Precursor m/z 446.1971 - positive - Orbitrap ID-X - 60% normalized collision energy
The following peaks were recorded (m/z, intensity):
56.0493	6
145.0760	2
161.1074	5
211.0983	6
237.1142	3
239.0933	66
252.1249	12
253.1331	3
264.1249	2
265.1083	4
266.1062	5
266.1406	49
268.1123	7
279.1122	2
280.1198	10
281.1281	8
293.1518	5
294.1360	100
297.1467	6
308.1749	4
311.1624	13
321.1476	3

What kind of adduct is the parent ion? [M+H]+. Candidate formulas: C20H27N7O3S (+0.5 ppm), C12H26ClF6N9 (-1.3 ppm), C25H32FNOS2 (-2.5 ppm); 73 CHNOPSFCl formulas within 5 ppm. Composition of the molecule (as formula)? C20H27N7O3S. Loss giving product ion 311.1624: C4H9NO2S. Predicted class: Diazinanes / Piperazines. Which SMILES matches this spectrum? CCS(=O)(=O)N1CCN(c2ccc(Nc3ncc(C(N)=O)c(NC4CC4)n3)cc2)CC1. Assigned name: Cerdulatinib.
